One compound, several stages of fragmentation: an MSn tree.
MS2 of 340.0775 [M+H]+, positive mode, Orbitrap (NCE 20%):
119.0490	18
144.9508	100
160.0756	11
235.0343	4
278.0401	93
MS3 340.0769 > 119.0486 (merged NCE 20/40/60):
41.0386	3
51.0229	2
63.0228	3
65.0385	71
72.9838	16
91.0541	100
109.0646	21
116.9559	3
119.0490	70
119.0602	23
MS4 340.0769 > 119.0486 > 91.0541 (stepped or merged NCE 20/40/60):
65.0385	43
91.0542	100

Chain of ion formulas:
C16H19ClNO3S+ -(C8H12ClNO2S)-> C8H7O+ -(CO)-> C7H7+
formula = C16H18ClNO3S
smiles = Cc1ccc(C(CNC(=O)c2ccc(Cl)s2)OCCO)cc1
